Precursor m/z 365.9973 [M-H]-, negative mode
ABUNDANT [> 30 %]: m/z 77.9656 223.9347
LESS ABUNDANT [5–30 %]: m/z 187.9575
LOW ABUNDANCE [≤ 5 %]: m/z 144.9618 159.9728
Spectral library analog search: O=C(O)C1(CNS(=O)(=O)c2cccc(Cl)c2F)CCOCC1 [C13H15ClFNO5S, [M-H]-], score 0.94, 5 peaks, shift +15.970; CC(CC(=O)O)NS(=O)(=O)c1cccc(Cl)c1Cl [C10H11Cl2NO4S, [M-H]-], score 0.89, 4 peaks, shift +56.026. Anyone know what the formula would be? C13H15Cl2NO5S. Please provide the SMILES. OC(=O)C1(CNS(=O)(=O)c2c(Cl)cccc2Cl)CCOCC1. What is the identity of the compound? 4-[(2,6-dichlorobenzenesulfonamido)methyl]oxane-4-carboxylic acid. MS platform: Bruker timsTOF Pro 2. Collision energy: 40 eV. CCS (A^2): 173.0.
